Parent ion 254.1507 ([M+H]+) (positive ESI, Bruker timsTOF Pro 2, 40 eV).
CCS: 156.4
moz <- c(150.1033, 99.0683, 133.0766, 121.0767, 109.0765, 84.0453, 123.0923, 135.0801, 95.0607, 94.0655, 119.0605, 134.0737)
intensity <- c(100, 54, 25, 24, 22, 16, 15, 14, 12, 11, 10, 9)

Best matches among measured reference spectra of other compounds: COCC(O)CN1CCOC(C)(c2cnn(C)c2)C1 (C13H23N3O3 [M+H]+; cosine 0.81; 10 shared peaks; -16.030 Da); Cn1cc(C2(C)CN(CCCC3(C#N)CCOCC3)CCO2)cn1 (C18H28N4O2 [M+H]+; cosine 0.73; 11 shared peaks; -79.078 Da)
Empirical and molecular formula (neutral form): C12H19N3O3
Determine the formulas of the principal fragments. 150.1033 C8H12N3+, 133.0766 C8H9N2+, 121.0767 C7H9N2+, 109.0765 C6H9N2+, 99.0683 C5H9NO+
Candidate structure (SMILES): CC(C(=O)O)N1CCOC(C)(c2cnn(C)c2)C1
